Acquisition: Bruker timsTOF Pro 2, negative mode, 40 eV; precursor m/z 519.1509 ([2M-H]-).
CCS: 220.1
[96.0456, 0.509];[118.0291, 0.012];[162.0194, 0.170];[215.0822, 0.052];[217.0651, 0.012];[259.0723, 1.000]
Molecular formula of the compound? C13H12N2O4. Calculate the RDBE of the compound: 9. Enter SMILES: Cc1cc(CC(=O)Nc2cccc(C(=O)O)c2)no1.
